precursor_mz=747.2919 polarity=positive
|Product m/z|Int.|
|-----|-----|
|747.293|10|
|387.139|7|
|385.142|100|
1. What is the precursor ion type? [2M+Na]+
2. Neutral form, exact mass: 362.1510
3. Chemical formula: C18H23ClN4O2
4. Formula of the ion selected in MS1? C36H46Cl2N8NaO4+
5. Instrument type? Bruker timsTOF Pro 2
6. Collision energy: stepped 20/40/60 eV
7. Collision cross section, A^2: 276.1
